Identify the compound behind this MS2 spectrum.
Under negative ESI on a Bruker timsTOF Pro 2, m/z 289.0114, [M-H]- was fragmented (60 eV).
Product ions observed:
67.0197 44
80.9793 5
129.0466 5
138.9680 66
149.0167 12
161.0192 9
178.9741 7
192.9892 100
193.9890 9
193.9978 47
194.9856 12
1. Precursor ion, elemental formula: C13H9N2O2S2-
2. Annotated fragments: 193.9978 C8H6N2S2-; 192.9892 C8H5N2S2-; 161.0192 C8H5N2S-; 149.0167 C7H5N2S-; 67.0197 C4H3O-
3. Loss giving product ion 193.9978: C5H3O2
4. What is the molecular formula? C13H10N2O2S2
5. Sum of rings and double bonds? 10
6. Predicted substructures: amide; furan; thiophene; thiazole
7. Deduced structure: N(C(=O)c1ccco1)c1sc(C)nc1-c1cccs1
